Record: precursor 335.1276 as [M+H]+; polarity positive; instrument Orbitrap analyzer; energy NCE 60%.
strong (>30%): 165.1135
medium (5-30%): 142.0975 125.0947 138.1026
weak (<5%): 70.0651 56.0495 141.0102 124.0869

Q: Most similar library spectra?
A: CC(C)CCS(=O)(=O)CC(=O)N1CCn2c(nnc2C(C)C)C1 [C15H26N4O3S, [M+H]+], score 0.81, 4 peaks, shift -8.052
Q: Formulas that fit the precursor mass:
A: C16H19ClN4O2 (+2.0 ppm), C10H23FN2O7S (-2.0 ppm), C14H15FN6O3 (+4.1 ppm), C12H17F3N6S (+4.7 ppm), C10H21ClF2N4O4 (-4.8 ppm); 39 CHNOPSFCl formulas within 5 ppm
Q: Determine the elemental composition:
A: C16H19ClN4O2
